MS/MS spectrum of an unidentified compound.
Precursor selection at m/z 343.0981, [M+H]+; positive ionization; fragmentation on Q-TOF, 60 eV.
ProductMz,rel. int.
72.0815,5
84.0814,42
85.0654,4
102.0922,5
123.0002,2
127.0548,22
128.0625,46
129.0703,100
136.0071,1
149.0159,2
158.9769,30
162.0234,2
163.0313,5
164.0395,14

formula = C16H20Cl2N2O2
rdbe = 7
groups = urea; benzene ring; aryl chloride
smiles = CC1OCCC1NC(=O)NC1CC(c2ccc(Cl)c(Cl)c2)C1
